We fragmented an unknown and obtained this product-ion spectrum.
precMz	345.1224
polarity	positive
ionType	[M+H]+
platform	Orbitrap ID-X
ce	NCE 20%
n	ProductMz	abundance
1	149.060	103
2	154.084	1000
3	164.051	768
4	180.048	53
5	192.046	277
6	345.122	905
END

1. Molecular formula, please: C16H16F4N2O2
2. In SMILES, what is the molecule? C1(C(F)(F)F)CCCN(C(=O)CC2C(=O)Nc3ccc(F)cc32)C1
